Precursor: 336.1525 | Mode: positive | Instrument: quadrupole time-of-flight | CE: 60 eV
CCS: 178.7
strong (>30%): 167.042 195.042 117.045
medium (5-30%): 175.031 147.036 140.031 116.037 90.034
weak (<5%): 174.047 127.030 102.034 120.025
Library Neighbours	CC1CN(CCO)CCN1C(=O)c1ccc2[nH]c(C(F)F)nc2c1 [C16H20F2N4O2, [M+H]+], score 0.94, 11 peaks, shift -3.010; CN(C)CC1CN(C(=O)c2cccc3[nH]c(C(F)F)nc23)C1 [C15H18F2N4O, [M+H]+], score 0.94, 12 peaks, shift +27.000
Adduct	[M+H]+
Neutral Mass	335.1445
Candidate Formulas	C9H21ClF3N7O (+1.2 ppm), C17H19F2N3O2 (+2.1 ppm), C12H20ClF2N7 (+4.6 ppm); 45 CHNOPSFCl formulas within 10 ppm
Formula	C17H19F2N3O2
Fragments	174.047 C9H5FN3+; 167.042 C8H5F2N2+; 147.036 C8H4FN2+; 127.030 C8H3N2+; 117.045 C7H5N2+; 116.037 C7H4N2+; 102.034 C7H4N+; 90.034 C6H4N+
Smiles	O=C(c1ccc2[nH]c(C(F)F)nc2c1)N1CCOCC1C1CCC1
